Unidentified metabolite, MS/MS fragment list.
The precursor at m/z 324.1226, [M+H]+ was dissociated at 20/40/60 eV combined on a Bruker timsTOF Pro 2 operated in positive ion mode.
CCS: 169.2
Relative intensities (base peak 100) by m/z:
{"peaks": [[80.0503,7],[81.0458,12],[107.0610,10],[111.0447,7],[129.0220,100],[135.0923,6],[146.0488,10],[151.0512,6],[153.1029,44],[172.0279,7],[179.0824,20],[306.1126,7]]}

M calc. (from [M+H]+): 324.1226 - 1.0073 = 323.1153 Da
53 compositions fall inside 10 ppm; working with C14H18ClN5O2 (+1.3 ppm; RDBE 8).
Explaining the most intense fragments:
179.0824 C9H11N2O2+, loss of C5H8ClN3
153.1029 C8H13N2O+, loss of C6H6ClN3O
129.0220 C5H6ClN2+, loss of C9H13N3O2
107.0610 C6H7N2+, loss of C8H12ClN3O2
81.0458 C4H5N2+, loss of C10H14ClN3O2
Substructure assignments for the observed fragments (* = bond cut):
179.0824 *C(=O)C1CCCOC1c1cn[nH]c1
153.1029 *C1CCCOC1c1cn[nH]c1
129.0220 *Cc1nn(C)cc1Cl
Our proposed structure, Cn1cc(Cl)c(CNC(=O)C2CCCOC2c2cn[nH]c2)n1, matches the formula C14H18ClN5O2.
